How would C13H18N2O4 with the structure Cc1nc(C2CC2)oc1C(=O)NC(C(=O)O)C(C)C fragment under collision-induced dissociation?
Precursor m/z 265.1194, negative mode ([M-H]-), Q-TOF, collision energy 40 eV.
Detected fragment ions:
# +++ above 30% of base peak
108.0460 [C6H6NO-]; 122.0608 [C7H8NO-]
# ++ 5-30%
81.0349 [C5H5O-]; 83.0509 [C5H7O-]; 84.0460 [C4H6NO-]; 94.0659 [C6H8N-]; 124.0768 [C7H10NO-]; 150.0550 [C8H8NO2-]
CCS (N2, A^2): 170.8
